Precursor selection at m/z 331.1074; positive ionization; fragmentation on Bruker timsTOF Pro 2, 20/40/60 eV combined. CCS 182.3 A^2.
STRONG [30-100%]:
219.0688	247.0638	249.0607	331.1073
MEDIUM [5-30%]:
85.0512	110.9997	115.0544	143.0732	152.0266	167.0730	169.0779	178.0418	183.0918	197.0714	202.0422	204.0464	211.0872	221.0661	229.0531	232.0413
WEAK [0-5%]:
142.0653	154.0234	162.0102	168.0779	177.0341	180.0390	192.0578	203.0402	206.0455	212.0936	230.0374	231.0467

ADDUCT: [M+H]+
FRAGMENTS: 247.0638 C13H12ClN2O+; 229.0531 C13H10ClN2+; 219.0688 C12H12ClN2+; 202.0422 C12H9ClN+; 197.0714 C12H9N2O+; 183.0918 C12H11N2+; 167.0730 C12H9N+; 85.0512 C2H5N4+
FORMULA: C15H15ClN6O
GROUPS: amide; benzene ring; pyrazole; aryl chloride
SMILES: Cc1nn(-c2ccc(Cl)cc2)c(C)c1CC(=O)Nc1nnc[nH]1
